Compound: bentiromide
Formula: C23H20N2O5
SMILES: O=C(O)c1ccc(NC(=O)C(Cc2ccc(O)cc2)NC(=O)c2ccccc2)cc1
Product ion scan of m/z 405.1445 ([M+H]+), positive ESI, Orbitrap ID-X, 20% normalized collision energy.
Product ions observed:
mz, abundance [%], assignment
105.0336, 22, C7H5O+
240.1019, 100, C15H14NO2+
268.0968, 8, C16H14NO3+
